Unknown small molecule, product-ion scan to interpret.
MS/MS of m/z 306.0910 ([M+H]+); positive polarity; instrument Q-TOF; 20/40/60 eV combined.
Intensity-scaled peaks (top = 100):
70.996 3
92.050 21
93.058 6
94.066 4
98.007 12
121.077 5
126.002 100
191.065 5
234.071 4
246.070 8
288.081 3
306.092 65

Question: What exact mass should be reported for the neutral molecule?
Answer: 305.0834
Question: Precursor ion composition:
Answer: C14H16N3O3S+
Question: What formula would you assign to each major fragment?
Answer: 126.002 C5H4NOS+; 98.007 C4H4NS+; 92.050 C6H6N+
Question: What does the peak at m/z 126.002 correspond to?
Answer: C5H4NOS+
Question: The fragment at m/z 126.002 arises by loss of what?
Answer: C9H12N2O2
Question: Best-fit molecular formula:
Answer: C14H15N3O3S
Question: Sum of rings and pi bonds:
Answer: 9
Question: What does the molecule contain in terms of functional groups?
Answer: carboxylic acid, amide, pyridine, thiazole
Question: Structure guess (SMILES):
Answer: Cc1ncsc1C(=O)N(CCC(=O)O)Cc1cccnc1
